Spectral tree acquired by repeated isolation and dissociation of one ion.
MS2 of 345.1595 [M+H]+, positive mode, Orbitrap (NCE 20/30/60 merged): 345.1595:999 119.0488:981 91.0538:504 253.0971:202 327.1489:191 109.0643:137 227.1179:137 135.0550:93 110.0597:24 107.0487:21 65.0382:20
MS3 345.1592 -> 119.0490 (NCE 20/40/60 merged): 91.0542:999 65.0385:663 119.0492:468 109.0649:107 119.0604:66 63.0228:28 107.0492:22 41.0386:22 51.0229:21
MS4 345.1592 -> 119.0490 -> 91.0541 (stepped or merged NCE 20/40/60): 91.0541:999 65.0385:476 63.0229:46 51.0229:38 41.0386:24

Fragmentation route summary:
C22H21N2O2+ -(C14H14N2O)-> C8H7O+ -(CO)-> C7H7+
What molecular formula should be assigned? C22H20N2O2
Putative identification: 2-methyl-N-{3-[(phenylacetyl)amino]phenyl}benzamide
Proposed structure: Cc1ccccc1C(=O)Nc1cccc(NC(=O)Cc2ccccc2)c1
